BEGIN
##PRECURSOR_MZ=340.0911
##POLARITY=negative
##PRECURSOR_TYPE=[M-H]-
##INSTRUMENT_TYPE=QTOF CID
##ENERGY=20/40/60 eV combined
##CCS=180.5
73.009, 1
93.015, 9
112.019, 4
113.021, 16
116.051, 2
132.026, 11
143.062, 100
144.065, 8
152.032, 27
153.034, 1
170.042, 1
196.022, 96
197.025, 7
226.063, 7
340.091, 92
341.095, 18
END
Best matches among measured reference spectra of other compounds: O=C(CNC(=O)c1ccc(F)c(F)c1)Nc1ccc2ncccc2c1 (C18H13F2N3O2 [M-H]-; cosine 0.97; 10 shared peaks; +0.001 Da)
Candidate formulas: C12H21ClFN3O3S (+2.2 ppm), C18H13F2N3O2 (+2.3 ppm), C11H16N7O4P (-5.2 ppm); 80 CHNOPSFCl formulas within 10 ppm
Which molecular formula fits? C18H13F2N3O2
Inferred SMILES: O=C(CNC(=O)c1cc(F)cc(F)c1)Nc1ccc2ncccc2c1
